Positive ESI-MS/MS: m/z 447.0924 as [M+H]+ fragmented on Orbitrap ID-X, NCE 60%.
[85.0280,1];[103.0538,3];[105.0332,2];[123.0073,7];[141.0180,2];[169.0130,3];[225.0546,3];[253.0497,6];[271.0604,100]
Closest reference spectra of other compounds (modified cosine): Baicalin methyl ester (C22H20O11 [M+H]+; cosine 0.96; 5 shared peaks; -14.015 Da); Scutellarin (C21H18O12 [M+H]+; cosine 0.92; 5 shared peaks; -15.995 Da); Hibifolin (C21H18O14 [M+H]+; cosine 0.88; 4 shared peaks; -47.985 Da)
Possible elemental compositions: C21H18O11 (+0.5 ppm), C16H21ClFN6O2PS (-1.3 ppm), C23H18N4O2S2 (-4.5 ppm); 183 CHNOPSFCl formulas within 5 ppm
Chemical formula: C21H18O11
Classification: Flavonoid glycosides
What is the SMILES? O=C(O)C1OC(Oc2cc3oc(-c4ccccc4)cc(=O)c3c(O)c2O)C(O)C(O)C1O
Compound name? Baicalin
Genus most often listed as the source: Scutellaria
